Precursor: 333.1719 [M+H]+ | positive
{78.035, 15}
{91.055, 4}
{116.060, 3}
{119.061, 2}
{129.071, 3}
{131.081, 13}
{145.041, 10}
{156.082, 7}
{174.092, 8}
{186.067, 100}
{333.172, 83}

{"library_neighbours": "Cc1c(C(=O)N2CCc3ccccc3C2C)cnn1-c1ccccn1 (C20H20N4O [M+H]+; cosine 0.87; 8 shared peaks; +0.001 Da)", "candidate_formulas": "C18H25N2O2P (-2.2 ppm), C20H20N4O (+2.7 ppm), C17H30ClO2P (-7.7 ppm), C14H25ClN4O3 (+9.3 ppm), C13H27ClF2N2O3 (-9.6 ppm); 42 CHNOPSFCl formulas within 10 ppm", "formula": "C20H20N4O", "name": "5-methyl-2-[5-methyl-1-(pyridin-2-yl)-1H-pyrazole-4-carbonyl]-1,2,3,4-tetrahydroisoquinoline", "smiles": "Cc1cccc2c1CCN(C(=O)c1cnn(-c3ccccn3)c1C)C2", "instrument": "Bruker timsTOF Pro 2", "collision_energy": "20/40/60 eV combined", "ccs": "183.8"}
